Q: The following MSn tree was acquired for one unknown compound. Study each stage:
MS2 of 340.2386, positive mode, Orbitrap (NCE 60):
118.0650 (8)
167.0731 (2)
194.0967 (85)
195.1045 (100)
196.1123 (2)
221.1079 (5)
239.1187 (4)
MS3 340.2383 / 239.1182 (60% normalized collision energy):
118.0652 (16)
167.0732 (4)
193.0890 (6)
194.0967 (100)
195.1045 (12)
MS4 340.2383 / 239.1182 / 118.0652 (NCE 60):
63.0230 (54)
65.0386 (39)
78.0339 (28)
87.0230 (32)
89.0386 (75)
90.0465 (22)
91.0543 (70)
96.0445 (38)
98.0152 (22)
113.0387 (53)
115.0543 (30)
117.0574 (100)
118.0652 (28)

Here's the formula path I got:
C21H30N3O+, minus C6H15N gives C15H15N2O+, minus C7H7NO gives C8H8N+
1. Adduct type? [M+H]+
2. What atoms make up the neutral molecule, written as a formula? C21H29N3O
3. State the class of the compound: Pyridines and derivatives / Pheniramines
4. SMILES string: CC(C)N(CCC(C(N)=O)(c1ccccc1)c1ccccn1)C(C)C
5. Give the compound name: disopyramide
